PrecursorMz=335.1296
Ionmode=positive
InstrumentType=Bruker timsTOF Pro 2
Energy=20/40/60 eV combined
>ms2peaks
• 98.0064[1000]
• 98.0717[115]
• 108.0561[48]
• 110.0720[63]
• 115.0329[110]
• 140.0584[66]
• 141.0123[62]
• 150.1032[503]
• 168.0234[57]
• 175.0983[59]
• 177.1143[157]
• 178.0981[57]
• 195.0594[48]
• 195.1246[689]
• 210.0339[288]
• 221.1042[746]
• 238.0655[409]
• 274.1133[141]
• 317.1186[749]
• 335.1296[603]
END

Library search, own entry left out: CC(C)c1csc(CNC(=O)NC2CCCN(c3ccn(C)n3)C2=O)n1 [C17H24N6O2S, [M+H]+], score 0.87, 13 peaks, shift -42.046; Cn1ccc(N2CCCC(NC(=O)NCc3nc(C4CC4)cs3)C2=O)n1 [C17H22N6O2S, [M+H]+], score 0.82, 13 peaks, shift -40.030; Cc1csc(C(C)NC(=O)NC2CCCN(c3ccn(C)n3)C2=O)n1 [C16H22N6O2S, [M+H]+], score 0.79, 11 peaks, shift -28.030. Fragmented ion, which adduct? [M+H]+. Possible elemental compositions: C12H25Cl2FN2O3 (-0.9 ppm), C22H14N4 (+1.4 ppm), C14H18N6O2S (+3.4 ppm), C10H24ClFN4O3S (-5.5 ppm); 73 CHNOPSFCl formulas within 10 ppm. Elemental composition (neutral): C14H18N6O2S. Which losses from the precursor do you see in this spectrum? H2O (water) to 317.1186. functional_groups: lactam, urea, pyrazole, thiazole. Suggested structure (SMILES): Cn1ccc(N2CCCC(NC(=O)NCc3nccs3)C2=O)n1. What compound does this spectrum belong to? 1-[1-(1-methyl-1H-pyrazol-3-yl)-2-oxopiperidin-3-yl]-3-[(1,3-thiazol-2-yl)methyl]urea.
